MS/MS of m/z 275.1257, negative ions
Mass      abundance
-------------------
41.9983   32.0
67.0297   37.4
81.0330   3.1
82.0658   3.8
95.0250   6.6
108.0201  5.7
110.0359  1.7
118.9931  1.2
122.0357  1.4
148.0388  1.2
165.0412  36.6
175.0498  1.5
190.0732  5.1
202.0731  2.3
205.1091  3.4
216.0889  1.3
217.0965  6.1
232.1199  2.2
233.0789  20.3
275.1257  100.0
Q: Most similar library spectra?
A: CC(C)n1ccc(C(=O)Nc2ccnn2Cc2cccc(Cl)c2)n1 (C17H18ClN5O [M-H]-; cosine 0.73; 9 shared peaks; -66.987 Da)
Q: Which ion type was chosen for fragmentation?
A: [M-H]-
Q: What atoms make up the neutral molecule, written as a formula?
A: C12H16N6O2
Q: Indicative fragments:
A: 41.9983 = cyanate
Q: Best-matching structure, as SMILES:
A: n1cc(NC(=O)c2ccnn2C(C)C)cn1CC(N)=O
Q: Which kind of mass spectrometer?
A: Orbitrap ID-X, MSn scans merged into one pseudo-MS2
Q: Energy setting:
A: NCE 20/30/40/60 merged
